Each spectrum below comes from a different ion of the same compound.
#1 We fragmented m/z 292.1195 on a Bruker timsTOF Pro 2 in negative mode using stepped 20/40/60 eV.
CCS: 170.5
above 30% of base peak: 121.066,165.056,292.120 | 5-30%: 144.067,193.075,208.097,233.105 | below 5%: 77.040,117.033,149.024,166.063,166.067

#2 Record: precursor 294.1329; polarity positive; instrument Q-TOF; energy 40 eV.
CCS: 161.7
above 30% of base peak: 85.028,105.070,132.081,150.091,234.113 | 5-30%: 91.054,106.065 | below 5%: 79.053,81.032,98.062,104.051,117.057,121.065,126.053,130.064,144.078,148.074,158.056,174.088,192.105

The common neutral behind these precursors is 293.1268 from 292.1195 as [M-H]-; 293.1256 from 294.1329 as [M+H]+.
Question: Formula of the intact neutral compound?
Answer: C15H19NO5
Question: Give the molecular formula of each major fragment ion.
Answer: from the [M+H]+ precursor, 234.113 C13H16NO3+, 150.091 C9H12NO+, 132.081 C9H10N+, 105.070 C8H9+, 85.028 C4H5O2+
Question: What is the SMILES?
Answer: COC(C(=O)N1CCOC(CC(=O)O)C1)c1ccccc1
